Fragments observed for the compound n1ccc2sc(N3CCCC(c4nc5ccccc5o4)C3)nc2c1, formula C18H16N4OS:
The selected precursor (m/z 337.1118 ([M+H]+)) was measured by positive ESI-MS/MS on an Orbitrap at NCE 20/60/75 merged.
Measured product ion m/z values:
over 30% at m/z 337.1115 [C18H17N4OS+].
5 to 30% at m/z 136.0089 [C6H4N2S+], 137.0167 [C6H5N2S+], 164.0276 [C7H6N3S+], 172.0757 [C11H10NO+], 186.0913 [C12H12NO+], 190.0433 [C9H8N3S+], 218.0747 [C11H12N3S+].
